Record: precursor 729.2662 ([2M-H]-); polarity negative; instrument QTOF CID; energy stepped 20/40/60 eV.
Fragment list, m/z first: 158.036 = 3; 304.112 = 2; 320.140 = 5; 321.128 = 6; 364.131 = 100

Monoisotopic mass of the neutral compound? 365.1376
Write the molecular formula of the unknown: C20H19N3O4
What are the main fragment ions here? 364.131 C20H18N3O4-, 320.140 C19H18N3O2-
Tentative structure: O=C(Nc1ccc(-c2noc(=O)[nH]2)cc1)C1(c2ccccc2)CCOCC1
